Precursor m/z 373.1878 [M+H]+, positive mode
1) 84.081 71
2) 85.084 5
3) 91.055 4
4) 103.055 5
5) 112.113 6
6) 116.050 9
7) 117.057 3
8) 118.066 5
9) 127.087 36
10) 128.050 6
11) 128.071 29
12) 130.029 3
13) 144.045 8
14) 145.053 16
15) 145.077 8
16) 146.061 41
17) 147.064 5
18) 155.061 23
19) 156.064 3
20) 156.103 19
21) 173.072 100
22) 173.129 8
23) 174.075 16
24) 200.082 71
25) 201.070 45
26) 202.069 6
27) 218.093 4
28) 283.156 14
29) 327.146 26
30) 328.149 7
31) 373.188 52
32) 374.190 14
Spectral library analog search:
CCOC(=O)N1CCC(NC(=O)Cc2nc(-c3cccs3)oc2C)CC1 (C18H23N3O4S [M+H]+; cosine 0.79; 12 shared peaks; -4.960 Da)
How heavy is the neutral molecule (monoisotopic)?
372.1798
Neutral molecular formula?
C19H24N4O4
Give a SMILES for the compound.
C(C)OC(=O)N1CCC(NC(=O)Cc2nn(C)c(=O)c3ccccc23)CC1
Name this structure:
ethyl 4-[2-(3-methyl-4-oxo-3,4-dihydrophthalazin-1-yl)acetamido]piperidine-1-carboxylate
Which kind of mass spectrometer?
Bruker timsTOF Pro 2
Collision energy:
20/40/60 eV combined
CCS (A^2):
191.2
